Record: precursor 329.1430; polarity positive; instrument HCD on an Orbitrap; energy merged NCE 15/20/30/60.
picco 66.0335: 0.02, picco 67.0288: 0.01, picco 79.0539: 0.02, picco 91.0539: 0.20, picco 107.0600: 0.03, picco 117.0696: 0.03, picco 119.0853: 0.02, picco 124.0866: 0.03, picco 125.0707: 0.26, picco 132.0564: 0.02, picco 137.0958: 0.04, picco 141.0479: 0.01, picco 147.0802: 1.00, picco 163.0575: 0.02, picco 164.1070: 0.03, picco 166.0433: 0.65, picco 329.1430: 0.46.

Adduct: [M+H]+
Candidate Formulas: C17H20N4OS (-0.2 ppm), C13H23ClF2N2O3 (-2.4 ppm), C12H24O10 (-3.7 ppm); 23 CHNOPSFCl formulas within 5 ppm
Formula: C17H20N4OS
Diagnostic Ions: 91.0539 = benzyl/tropylium
Smiles: Cc1cc(C)nc(NC(=S)NC(=O)c2ccc(C(C)C)cc2)n1
